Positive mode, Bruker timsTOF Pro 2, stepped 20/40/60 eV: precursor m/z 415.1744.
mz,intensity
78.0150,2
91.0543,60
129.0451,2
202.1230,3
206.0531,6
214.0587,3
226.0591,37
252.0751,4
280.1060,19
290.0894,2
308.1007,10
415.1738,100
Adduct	[M+H]+
Formula	C22H21F3N4O
Groups	amide, aniline nitrogen, benzene ring, piperidine, pyrimidine, trifluoromethyl
Smiles	O=C(NCc1ccccc1)C1CCN(c2nc(C(F)(F)F)nc3ccccc23)CC1
